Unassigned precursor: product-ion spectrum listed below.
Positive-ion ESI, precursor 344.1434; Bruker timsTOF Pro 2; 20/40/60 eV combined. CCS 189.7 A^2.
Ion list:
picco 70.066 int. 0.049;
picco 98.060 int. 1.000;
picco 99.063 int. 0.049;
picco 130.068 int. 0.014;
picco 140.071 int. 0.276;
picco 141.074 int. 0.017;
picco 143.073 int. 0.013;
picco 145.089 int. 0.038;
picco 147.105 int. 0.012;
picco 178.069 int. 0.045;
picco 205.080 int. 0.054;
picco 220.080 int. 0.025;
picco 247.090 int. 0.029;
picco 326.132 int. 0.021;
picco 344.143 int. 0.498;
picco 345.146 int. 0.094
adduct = [M+H]+
formula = C18H21N3O2S
smiles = O=C(CC1CCCC(=O)N1)Nc1nc2c3c(ccc2s1)CCCC3
